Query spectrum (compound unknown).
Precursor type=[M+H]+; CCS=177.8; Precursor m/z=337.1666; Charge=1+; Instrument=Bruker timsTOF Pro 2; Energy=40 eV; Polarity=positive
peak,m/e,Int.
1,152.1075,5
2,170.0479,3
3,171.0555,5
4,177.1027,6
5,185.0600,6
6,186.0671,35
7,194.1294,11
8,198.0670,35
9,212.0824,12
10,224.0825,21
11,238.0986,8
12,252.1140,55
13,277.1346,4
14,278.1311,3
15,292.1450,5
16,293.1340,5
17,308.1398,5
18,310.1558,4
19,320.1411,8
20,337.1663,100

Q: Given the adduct [M+H]+, what is the neutral mass? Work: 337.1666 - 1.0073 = 336.1593 Da.
Against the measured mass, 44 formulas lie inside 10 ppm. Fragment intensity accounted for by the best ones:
C11H22ClFN8O +1.2 ppm, 92%
C10H22FN8O2P +1.7 ppm, 96%
C19H20N4O2 +2.1 ppm, 98%
C9H18F2N10O2 +3.3 ppm, 98%
Tie-break: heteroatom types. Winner C19H20N4O2 (+2.1 ppm, RDBE 12); runner-up C9H18F2N10O2 needs more element kinds.
Taking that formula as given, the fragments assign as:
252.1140 C15H14N3O+, loss of C4H7NO
224.0825 C13H10N3O+, loss of C6H11NO
212.0824 C12H10N3O+, loss of C7H11NO
198.0670 C11H8N3O+, loss of C8H13NO
186.0671 C10H8N3O+, loss of C9H13NO
Result: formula C19H20N4O2, SMILES C1(=O)CC(C2CCCCN2c2ncnc3c2oc2ccccc23)CN1
